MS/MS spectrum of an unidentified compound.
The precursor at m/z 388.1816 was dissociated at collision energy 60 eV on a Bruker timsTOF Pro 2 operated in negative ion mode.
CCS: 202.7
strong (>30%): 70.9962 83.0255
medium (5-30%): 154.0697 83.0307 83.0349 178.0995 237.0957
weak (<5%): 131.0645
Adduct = [M-H]-
Formula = C19H27N5O2S
Smiles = CC(=O)NC1CN(C(=O)c2sc(C(C)(C)C)nc2C)CC1c1ccnn1C
